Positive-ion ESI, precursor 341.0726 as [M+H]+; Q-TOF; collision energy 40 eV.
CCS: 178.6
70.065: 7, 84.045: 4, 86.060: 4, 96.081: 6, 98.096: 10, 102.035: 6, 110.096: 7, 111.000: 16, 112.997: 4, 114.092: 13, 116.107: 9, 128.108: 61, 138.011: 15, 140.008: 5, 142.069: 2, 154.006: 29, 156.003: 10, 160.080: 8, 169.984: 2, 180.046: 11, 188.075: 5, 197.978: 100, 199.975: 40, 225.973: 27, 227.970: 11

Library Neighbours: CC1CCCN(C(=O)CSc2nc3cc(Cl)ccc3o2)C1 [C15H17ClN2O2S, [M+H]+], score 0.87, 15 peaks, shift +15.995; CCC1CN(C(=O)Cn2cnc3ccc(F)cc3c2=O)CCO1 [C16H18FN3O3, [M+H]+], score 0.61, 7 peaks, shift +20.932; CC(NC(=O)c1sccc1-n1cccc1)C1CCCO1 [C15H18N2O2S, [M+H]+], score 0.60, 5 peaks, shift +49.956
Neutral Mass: 340.0648
Formula: C15H17ClN2O3S
Smiles: CC1CN(C(=O)CSc2nc3cc(Cl)ccc3o2)CC(C)O1
